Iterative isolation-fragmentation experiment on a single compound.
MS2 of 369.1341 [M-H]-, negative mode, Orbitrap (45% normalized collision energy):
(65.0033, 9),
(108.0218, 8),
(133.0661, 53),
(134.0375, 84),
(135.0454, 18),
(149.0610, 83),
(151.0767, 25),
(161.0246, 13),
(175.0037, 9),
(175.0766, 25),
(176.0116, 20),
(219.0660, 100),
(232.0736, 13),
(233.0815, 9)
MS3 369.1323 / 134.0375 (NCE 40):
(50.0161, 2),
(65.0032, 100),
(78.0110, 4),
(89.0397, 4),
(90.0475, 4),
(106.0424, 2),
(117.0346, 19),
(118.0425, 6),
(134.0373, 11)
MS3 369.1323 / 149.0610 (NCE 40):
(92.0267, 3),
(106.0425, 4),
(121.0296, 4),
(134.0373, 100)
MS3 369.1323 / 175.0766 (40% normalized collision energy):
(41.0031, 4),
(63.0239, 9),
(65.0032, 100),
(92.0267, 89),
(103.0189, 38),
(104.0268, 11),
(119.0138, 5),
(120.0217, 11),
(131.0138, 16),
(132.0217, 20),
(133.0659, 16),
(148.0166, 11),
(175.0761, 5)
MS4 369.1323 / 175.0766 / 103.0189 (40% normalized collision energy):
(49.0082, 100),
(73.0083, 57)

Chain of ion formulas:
C21H21O6-, minus C13H15O4 gives C8H6O2-
C21H21O6-, minus C12H12O4 gives C9H9O2-
C21H21O6-, minus C10H10O4 gives C11H11O2-, minus C4H8O gives C7H3O-
- Neutral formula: C21H22O6
- From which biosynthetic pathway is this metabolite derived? Shikimates and Phenylpropanoids; Flavonoids; Flavanones
- What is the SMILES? COc1cc(C2CC(=O)c3c(cc(O)c(CC=C(C)C)c3O)O2)ccc1O
- Putative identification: 5,7-dihydroxy-2-(4-hydroxy-3-methoxyphenyl)-6-(3-methylbut-2-enyl)-2,3-dihydrochromen-4-one
